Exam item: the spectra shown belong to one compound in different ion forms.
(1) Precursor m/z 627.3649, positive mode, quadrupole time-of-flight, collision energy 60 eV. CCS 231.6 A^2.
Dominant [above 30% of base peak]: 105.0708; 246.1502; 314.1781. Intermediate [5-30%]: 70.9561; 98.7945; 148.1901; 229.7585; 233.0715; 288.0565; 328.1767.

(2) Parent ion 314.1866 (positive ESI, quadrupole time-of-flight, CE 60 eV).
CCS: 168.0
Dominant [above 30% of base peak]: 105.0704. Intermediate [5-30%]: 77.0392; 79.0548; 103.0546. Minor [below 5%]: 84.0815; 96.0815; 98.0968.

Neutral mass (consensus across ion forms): 313.1788 from 627.3649 as [2M+H]+, 313.1793 from 314.1866 as [M+H]+
Q: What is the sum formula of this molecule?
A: C18H23N3O2
Q: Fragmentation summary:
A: from the [2M+H]+ precursor, 246.1502 C15H20NO2+, 105.0708 C8H9+
Q: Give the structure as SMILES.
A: O=C(COCCc1ccccc1)N1CCCC(n2ccnc2)C1
